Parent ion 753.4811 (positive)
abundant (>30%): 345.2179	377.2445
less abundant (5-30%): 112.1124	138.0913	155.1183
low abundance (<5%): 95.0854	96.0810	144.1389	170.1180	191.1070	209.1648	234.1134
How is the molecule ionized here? [2M+H]+
Anyone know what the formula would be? C21H32N2O4
MS2 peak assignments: 377.2445 C21H33N2O4+, 345.2179 C20H29N2O3+, 112.1124 C7H14N+
Degree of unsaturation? 7
Enter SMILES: c1cc2c(cc1C(C)(C)CNC(=O)N1CCCC(C)(OC)CC1)OCCO2
Which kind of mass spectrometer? Bruker timsTOF Pro 2
Collision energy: 20/40/60 eV combined
Collision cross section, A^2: 281.4
